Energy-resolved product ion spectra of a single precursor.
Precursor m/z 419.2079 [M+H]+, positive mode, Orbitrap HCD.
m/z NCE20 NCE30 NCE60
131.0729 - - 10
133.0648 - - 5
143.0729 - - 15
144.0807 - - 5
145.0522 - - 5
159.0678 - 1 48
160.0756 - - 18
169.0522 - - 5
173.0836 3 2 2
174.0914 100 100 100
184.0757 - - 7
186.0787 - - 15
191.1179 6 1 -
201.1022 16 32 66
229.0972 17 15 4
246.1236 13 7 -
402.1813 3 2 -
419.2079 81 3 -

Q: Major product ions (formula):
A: 246.1236 C13H16N3O2+, 229.0972 C13H13N2O2+, 201.1022 C12H13N2O+, 186.0787 C11H10N2O+, 174.0914 C11H12NO+, 160.0756 C10H10NO+, 159.0678 C10H9NO+, 143.0729 C10H9N+
Q: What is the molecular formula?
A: C24H26N4O3
Q: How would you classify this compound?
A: Azoles / Pyrazoles
Q: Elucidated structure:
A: COc1ccc(-c2n[nH]c(C)c2CC(=O)NCCc2c[nH]c3ccc(OC)cc23)cc1
